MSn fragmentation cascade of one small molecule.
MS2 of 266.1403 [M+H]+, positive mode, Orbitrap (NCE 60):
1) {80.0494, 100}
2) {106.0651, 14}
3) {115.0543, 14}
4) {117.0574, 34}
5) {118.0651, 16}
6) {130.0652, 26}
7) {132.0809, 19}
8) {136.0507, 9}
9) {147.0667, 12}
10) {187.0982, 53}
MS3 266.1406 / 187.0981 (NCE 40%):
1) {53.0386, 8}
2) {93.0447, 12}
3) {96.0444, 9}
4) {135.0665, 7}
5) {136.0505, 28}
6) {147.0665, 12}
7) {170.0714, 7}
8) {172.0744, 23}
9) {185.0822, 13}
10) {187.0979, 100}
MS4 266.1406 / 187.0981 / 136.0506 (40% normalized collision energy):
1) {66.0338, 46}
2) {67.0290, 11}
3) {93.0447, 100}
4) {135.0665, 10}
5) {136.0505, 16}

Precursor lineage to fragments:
C15H16N5+, minus C5H5N gives C10H11N4+
Formula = C15H15N5
Smiles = Cc1cc(C#N)nc(N2CCCC2c2cccnc2)n1
